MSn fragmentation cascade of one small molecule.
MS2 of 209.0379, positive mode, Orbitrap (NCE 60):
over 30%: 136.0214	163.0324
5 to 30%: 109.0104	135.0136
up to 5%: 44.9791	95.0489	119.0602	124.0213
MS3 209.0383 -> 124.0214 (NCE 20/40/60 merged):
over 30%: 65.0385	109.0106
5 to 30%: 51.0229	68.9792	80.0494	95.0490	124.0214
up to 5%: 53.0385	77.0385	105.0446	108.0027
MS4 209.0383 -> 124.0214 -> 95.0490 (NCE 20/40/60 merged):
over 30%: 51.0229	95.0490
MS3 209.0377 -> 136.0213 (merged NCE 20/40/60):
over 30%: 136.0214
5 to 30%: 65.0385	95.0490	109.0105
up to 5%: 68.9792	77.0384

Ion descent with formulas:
C9H9N2O2S+ -(C2H3NO2)-> C7H6NS+
{"adduct": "[M+H]+", "formula": "C9H8N2O2S", "smiles": "c1ccc2nc(NCC(=O)O)sc2c1"}
